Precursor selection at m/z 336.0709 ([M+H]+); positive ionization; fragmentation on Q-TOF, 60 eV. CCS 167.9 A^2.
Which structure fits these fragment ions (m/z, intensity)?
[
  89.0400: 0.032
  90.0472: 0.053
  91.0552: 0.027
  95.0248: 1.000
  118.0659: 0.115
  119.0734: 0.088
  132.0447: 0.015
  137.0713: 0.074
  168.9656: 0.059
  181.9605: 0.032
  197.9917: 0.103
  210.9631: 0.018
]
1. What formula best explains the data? C15H18BrN3O
2. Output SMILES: N(C)(C(=O)c1cnn(CCC)c1)c1ccc(Br)cc1C
